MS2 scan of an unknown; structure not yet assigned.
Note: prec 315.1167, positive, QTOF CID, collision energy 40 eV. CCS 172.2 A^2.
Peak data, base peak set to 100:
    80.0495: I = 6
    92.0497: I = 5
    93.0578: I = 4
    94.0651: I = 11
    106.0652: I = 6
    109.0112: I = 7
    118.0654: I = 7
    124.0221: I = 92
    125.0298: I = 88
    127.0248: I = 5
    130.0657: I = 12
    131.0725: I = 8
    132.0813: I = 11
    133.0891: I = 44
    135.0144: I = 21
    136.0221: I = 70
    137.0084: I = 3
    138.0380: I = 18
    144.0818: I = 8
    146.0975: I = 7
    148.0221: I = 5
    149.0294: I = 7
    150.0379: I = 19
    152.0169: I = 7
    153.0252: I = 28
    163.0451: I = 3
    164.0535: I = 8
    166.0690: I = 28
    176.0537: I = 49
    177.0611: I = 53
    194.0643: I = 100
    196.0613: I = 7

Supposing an [M+H]+ ion, M works out to 315.1167 - 1.0073 = 314.1094 Da.
53 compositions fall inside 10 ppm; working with C17H18N2O2S (+1.7 ppm; RDBE 10).
Fragment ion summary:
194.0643 C10H12NOS+, loss of C7H7NO
177.0611 C10H11NS+, loss of C7H8NO2
176.0537 C10H10NS+, loss of C7H9NO2
136.0221 C7H6NS+, loss of C10H13NO2
133.0891 C9H11N+, loss of C8H8NO2S
125.0298 C6H7NS+, loss of C11H12NO2
124.0221 C6H6NS+, loss of C11H13NO2
Spectrum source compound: O=C(CN1CCCS(=O)c2ccccc21)Nc1ccccc1, C17H18N2O2S.
